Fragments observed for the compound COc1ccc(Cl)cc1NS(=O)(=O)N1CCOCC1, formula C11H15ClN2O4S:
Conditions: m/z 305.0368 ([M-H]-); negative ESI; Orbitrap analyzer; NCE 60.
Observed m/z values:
LOW ABUNDANCE, <5% | 64.970, 79.957, 96.960, 163.033
LESS ABUNDANT, 5-30% | 63.962, 94.980, 126.011, 148.009, 154.006
ABUNDANT, >30% | 140.998
